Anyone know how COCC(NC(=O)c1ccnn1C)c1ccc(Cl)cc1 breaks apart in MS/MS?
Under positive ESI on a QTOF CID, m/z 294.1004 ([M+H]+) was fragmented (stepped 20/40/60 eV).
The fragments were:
294.102 100 C14H17ClN3O2+
262.075 5 C13H13ClN3O+
169.042 35 C9H10ClO+
140.028 2 C7H7ClN+
139.032 4 C8H8Cl+
137.016 9 C8H6Cl+
134.073 5
126.067 15 C5H8N3O+
109.041 10
105.071 4 C8H9+
103.055 3 C8H7+
102.047 6 C8H6+
101.039 4 C8H5+
91.055 4 C7H7+
83.061 21 C4H7N2+
